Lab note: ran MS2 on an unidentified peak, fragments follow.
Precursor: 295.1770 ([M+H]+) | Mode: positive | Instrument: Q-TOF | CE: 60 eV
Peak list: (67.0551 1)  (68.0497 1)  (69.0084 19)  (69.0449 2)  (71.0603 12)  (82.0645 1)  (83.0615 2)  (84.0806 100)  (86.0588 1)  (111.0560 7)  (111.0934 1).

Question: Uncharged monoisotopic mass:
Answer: 294.1692
Question: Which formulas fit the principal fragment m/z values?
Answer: 84.0806 C5H10N+, 71.0603 C3H7N2+, 69.0084 C2HN2O+
Question: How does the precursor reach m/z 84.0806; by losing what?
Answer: C9H13N3O3
Question: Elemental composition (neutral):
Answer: C14H22N4O3
Question: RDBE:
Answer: 6
Question: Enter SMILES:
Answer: CCc1noc(CCCC(=O)NC2CCCCNC2=O)n1
Question: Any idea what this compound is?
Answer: 4-(3-ethyl-1,2,4-oxadiazol-5-yl)-N-(2-oxoazepan-3-yl)butanamide
